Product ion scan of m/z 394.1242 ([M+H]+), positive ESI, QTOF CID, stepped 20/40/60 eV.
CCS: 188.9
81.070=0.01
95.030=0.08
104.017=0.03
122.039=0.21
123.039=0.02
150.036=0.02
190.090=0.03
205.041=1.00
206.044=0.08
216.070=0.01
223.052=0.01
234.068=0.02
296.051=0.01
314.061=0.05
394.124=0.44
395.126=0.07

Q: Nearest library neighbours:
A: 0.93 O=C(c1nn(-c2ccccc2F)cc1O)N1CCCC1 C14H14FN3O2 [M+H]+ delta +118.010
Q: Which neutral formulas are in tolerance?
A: C23H17F2NO3 (-1.8 ppm), C18H20FN3O4S (+2.7 ppm), C23H20FNO2S (-7.5 ppm), C14H22F2N5O2PS (-7.8 ppm); 143 CHNOPSFCl formulas within 10 ppm
Q: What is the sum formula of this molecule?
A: C18H20FN3O4S
Q: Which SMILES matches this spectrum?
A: n1c(C(=O)N2CCC3(CCC3)S(=O)(=O)CC2)c(O)cn1-c1ccc(F)cc1
Q: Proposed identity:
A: 8-[1-(4-fluorophenyl)-4-hydroxy-1H-pyrazole-3-carbonyl]-5lambda6-thia-8-azaspiro[3.6]decane-5,5-dione
